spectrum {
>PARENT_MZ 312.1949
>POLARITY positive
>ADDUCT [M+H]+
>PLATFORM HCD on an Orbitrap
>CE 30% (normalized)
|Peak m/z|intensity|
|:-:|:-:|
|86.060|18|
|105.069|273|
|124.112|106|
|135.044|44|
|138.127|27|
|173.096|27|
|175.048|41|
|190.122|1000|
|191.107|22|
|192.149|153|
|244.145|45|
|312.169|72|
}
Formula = C20H25NO2
Smiles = C(Cc1ccccc1)NC(=O)CCCOc1ccc(C)cc1C
